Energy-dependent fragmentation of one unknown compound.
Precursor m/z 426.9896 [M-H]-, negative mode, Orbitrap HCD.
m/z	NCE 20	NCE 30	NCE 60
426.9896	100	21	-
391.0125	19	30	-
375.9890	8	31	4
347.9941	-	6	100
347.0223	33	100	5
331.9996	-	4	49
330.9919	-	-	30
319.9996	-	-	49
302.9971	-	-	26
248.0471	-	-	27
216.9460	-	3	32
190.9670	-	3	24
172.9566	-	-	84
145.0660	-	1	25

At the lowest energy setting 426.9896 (C19H14Cl3O5-) is the base peak; at the highest, 347.9941 (C17H10Cl2O4-) is.
Best-fit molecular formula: C19H15Cl3O5
Assign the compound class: Depsides and depsidones
What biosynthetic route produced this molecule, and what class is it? Polyketides; Aromatic polyketides
Best-matching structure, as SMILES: CC=C(C)c1c(Cl)c(O)c(C)c2c1Oc1c(Cl)c(O)c(Cl)c(C)c1C(=O)O2
Assigned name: Ustin
